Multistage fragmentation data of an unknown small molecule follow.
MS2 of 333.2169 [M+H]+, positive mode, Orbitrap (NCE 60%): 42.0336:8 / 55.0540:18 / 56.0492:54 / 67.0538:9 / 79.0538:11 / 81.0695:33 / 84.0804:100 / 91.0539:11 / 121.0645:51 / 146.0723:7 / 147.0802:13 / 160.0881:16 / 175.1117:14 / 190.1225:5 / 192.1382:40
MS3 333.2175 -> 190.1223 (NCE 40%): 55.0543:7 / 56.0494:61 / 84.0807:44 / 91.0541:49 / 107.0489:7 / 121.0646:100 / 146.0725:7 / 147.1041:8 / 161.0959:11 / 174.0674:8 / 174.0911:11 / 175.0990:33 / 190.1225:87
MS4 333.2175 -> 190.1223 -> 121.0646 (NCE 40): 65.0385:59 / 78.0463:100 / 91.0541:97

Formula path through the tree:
C19H29N2O3+ -(C7H13NO2)-> C12H16NO+ -(C4H7N)-> C8H9O+
formula	C19H28N2O3
smiles	C1CC(O)CCC1NC(=O)N1CCC(c2cccc(OC)c2)CC1
